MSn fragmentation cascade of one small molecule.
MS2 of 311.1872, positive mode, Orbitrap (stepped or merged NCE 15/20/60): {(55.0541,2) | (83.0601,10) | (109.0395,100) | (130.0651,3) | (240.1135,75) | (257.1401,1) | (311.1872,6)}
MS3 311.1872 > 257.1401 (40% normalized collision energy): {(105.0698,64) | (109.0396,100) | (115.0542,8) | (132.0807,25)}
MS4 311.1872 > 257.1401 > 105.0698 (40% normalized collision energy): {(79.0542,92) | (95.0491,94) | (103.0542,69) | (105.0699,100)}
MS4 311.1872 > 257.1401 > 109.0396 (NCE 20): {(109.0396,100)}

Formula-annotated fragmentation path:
C18H23N4O+ -(C4H6)-> C14H17N4O+ -(C6H8N4O)-> C8H9+
C18H23N4O+ -(C4H6)-> C14H17N4O+ -(C9H12N2)-> C5H5N2O+
Ion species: [M+H]+
Top-ranked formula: C18H22N4O
What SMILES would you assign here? Cn1cc(C(=O)Nc2ccc(C3CC3NCC3CC3)cc2)cn1
